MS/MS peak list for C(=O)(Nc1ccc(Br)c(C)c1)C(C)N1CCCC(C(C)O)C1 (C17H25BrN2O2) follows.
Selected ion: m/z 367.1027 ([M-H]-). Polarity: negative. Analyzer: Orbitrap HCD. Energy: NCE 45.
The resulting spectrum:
367.1016:9 323.0757:6 255.0136:6 237.9868:6 183.9760:100 78.9184:81
